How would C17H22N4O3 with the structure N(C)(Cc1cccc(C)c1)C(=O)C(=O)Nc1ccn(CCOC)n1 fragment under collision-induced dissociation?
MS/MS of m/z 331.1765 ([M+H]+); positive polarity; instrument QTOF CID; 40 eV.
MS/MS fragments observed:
180.0768:3 168.0776:4 136.0510:6 105.0703:100 103.0545:5 79.0544:7 77.0387:6
